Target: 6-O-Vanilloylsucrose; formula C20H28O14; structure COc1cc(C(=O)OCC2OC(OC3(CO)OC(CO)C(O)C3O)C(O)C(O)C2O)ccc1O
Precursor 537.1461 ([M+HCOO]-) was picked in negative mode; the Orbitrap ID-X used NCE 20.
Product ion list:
strong (>30%): 491.1379 [C20H27O14-] 167.0348 [C8H7O4-]
medium (5-30%): 269.0663 [C12H13O7-] 209.0450 [C10H9O5-] 329.0858 [C14H17O9-] 323.0961 [C12H19O10-]
weak (<5%): 87.0087 [C3H3O3-]
